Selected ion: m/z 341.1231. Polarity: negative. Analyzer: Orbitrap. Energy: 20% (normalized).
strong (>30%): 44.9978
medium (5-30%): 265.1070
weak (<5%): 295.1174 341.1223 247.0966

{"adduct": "[M+HCOO]-", "formula": "C15H20O6", "fragments": "295.1174 C15H19O6-; 265.1070 C14H17O5-", "class": "Lipids and lipid-like molecules > Prenol lipids > Sesquiterpenoids", "smiles": "CC1=CC2OC3C(O)CC(C)(C34CO4)C2(CO)C(O)C1=O", "name": "Deoxynivalenol", "reported_from": "Gibberella zeae, Fusarium culmorum, Fusarium roseum"}
